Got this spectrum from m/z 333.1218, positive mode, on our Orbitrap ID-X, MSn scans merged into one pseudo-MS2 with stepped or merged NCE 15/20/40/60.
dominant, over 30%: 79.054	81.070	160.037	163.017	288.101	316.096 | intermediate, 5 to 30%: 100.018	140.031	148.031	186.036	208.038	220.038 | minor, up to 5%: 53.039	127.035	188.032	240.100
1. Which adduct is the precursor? [M+H]+
2. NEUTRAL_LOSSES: H3N (ammonia) to 316.096, CH3NO (formamide (or NH3 + CO)) to 288.101
3. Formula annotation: C15H16F4N2O2
4. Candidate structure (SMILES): NC(=O)C1(CNC(=O)C(F)(F)c2c(F)cccc2F)CCCC1
